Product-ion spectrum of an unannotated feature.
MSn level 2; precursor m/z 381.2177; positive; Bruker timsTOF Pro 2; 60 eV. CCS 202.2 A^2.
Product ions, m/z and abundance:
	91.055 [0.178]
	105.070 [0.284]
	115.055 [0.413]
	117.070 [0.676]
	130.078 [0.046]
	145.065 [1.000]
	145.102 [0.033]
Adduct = [M+H]+
Formula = C23H28N2O3
Smiles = Cc1ccc(CC(CO)CNC(=O)CNC(=O)c2ccc3c(c2)CCC3)cc1
